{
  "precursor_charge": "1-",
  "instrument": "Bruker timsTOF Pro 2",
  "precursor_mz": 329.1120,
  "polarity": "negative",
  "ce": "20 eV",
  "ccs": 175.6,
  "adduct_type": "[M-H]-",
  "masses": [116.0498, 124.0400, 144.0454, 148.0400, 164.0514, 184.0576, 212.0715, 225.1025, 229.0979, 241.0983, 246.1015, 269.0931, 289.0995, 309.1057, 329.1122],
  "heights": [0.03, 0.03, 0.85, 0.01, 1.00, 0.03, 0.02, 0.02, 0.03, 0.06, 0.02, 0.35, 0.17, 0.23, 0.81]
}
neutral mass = 330.1191
formula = C15H17F3N2O3
smiles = Cc1ccc(NC(=O)C2CC(=O)N(C)C2)c(OCC(F)(F)F)c1
